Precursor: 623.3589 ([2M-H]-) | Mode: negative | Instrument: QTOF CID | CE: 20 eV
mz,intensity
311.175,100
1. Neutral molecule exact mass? 312.1838
2. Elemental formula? C19H24N2O2
3. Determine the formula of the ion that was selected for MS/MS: C38H47N4O4-
4. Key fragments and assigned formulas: 311.175 C19H23N2O2-
